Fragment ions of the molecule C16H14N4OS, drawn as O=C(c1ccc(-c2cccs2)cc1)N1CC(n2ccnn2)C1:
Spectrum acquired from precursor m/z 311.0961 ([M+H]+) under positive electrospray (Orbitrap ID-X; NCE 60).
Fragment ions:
strong (>30%): 187.0209 [C11H7OS+] 159.0259 [C10H7S+] 115.0538
medium (5-30%): 177.0366
